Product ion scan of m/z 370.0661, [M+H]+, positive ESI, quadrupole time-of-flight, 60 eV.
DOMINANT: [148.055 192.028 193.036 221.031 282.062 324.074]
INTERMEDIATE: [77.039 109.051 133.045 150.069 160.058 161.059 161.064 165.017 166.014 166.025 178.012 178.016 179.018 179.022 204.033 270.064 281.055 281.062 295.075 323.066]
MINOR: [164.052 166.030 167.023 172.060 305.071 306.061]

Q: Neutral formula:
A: C18H12FN3O3S
Q: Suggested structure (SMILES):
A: O=C1CCc2cc(-c3csc(-c4ccc([N+](=O)[O-])cc4)n3)c(F)cc2N1
